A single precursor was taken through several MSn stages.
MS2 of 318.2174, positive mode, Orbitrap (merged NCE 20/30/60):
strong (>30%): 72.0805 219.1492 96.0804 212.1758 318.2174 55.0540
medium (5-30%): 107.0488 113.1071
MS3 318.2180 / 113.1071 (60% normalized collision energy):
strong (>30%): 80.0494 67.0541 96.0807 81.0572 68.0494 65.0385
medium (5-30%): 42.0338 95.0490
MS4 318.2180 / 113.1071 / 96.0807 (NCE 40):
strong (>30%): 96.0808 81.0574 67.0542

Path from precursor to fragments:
C18H28N3O2+, minus C12H15NO2 gives C6H13N2+, minus H3N gives C6H10N+
How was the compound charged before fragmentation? [M+H]+
Top-ranked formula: C18H27N3O2
Propose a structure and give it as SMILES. CC(C)C(N)C(=O)N1CCC2(CC1)CNCc1ccccc1O2
